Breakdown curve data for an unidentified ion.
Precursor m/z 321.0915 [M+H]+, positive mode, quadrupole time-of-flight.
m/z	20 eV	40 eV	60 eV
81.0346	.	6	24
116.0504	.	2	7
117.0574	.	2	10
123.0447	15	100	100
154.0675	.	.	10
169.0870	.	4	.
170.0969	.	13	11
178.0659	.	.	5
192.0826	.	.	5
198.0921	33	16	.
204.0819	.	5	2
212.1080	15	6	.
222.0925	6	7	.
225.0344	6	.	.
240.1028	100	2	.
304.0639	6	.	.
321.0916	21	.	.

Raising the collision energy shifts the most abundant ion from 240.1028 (C15H14NO2+) to 123.0447 (C7H7O2+).
Deduce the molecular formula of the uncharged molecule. C15H16N2O4S. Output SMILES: O=S(N)(=O)c1ccc2c(c1)N(C(=O)c1cc(C)oc1C)CC2.
